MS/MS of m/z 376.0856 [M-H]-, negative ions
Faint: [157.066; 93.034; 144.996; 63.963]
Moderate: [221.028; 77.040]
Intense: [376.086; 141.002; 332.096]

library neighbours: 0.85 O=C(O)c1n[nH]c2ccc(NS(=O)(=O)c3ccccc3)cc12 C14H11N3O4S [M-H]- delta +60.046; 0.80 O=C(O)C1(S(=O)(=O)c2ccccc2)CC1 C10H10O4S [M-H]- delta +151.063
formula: C18H19NO6S
fragments: 332.096 C17H18NO4S-; 221.028 C11H9O3S-; 141.002 C6H5O2S-; 77.040 C6H5-
smiles: O=C(O)C1CCCN(C(=O)c2occc2CS(=O)(=O)c2ccccc2)C1
instrument: Bruker timsTOF Pro 2
collision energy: stepped 20/40/60 eV
ccs: 189.3
